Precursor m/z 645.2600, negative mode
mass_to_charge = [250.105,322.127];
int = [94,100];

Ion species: [2M-H]-. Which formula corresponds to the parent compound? C17H19F2NO3. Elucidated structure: C(CC(=O)O)N(Cc1ccc(F)c(F)c1)C(=O)C1CC1C1CC1. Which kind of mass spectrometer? Bruker timsTOF Pro 2. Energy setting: 20/40/60 eV combined. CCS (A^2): 254.1.
